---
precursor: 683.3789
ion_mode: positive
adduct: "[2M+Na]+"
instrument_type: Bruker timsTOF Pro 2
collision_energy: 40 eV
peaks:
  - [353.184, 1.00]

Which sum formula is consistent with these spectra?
C19H26N2O3
What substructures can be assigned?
amide, alcohol, benzene ring, piperidine
Proposed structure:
CNC(=O)CC1(O)CCCN(C(=O)CCC=Cc2ccccc2)C1
